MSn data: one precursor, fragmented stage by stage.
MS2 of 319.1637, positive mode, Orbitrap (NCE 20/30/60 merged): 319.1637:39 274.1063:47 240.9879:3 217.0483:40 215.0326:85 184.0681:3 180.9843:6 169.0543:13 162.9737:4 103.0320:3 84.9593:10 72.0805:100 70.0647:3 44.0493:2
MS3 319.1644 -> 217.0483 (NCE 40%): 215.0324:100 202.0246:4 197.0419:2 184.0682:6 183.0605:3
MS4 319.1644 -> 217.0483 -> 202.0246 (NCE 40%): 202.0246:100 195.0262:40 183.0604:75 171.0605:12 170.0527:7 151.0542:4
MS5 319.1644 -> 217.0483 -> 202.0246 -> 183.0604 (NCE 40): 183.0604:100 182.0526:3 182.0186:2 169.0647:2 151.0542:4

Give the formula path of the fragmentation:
C18H24FN2S+ -(C5H14N2)-> C13H10FS+ -(CH3)-> C12H7FS+
Question: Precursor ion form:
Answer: [M+H]+
Question: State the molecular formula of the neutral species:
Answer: C18H23FN2S
Question: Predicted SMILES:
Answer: CN(C)CCN(C)Cc1ccccc1Sc1ccccc1F
